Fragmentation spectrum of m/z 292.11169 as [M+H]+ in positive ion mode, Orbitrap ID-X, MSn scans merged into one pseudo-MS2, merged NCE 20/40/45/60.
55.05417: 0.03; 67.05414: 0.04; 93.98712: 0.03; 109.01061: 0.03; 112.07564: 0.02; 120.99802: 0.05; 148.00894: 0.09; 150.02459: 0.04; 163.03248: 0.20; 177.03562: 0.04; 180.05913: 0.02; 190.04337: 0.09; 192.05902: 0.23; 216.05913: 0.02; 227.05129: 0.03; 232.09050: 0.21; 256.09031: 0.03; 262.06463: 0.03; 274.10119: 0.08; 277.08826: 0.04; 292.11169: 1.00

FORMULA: C14H17N3O2S
GROUPS: carboxylic acid; pyrrolidine; thiophene; pyrimidine
SMILES: CCc1cc2c(N3CC(C)C(C(=O)O)C3)ncnc2s1
